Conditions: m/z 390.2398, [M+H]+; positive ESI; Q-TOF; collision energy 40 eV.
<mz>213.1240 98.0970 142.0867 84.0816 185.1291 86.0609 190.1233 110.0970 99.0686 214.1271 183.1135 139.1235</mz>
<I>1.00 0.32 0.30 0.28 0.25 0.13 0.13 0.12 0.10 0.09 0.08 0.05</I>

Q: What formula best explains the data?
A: C21H31N3O4
Q: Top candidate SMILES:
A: CN(CC1OCCN(C)C1c1ccccc1)C1CCCCN(CC(=O)O)C1=O
